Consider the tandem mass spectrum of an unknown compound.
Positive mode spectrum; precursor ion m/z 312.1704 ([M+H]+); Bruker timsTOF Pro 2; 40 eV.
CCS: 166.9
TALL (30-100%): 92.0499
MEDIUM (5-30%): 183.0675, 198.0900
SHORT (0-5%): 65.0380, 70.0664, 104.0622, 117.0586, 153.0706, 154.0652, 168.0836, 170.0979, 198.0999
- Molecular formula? C18H21N3O2
- In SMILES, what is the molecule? C(c1ccc(OCc2ccccn2)cc1)N1CCCC1C(N)=O
